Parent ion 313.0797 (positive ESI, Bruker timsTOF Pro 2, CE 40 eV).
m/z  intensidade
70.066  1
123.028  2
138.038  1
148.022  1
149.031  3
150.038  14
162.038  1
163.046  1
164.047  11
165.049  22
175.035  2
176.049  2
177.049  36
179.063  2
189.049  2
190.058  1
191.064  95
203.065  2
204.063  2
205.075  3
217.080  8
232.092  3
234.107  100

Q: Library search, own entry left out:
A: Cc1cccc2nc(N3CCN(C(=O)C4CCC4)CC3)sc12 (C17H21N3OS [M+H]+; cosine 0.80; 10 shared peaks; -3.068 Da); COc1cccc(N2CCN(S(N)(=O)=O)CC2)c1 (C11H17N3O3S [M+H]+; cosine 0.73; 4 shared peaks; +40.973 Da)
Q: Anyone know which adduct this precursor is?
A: [M+H]+
Q: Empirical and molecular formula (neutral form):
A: C12H16N4O2S2
Q: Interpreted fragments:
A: 234.107 C12H16N3S+, 191.064 C10H11N2S+, 177.049 C9H9N2S+
Q: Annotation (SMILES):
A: Cc1cccc2sc(N3CCN(S(N)(=O)=O)CC3)nc12
